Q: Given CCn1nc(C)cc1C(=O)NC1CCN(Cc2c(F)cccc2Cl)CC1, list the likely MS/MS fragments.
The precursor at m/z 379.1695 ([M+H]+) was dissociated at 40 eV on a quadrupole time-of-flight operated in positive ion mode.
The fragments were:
109.0400 : 8% = C5H5N2O+ | 137.0713 : 21% = C7H9N2O+ | 143.0062 : 100% = C7H5ClF+ | 172.0329 : 2% = C8H8ClFN+ | 226.0796 : 44% = C12H14ClFN+
Ion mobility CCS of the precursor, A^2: 187.1
